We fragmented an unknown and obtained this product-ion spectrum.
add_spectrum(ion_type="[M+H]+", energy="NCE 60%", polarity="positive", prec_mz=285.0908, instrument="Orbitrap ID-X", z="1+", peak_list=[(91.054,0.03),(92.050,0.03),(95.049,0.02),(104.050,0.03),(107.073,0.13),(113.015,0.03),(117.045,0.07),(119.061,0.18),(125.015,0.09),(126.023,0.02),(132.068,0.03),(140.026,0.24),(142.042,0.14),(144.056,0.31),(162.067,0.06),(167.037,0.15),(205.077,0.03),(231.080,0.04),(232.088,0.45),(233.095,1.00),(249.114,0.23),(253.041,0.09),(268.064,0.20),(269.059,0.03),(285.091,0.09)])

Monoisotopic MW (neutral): 284.0829. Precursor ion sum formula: C15H14ClN4+. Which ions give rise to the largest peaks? 268.064 C15H11ClN3+, 249.114 C15H13N4+, 233.095 C15H11N3+, 232.088 C15H10N3+, 144.056 C8H6N3+, 142.042 C7H9ClN+, 140.026 C7H7ClN+, 107.073 C7H9N+. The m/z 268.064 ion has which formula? C15H11ClN3+. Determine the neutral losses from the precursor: H3N (ammonia) to 268.064; ClH (hydrogen chloride) to 249.114. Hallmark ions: 125.015 = chlorobenzyl. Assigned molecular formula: C15H13ClN4. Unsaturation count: 11. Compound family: Diazanaphthalenes / Benzodiazines. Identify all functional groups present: aniline nitrogen, benzene ring, pyrimidine, aryl chloride. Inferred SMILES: c1(C)ccc(Nc2nc(N)c3ccccc3n2)cc1Cl. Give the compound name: RPW-24.
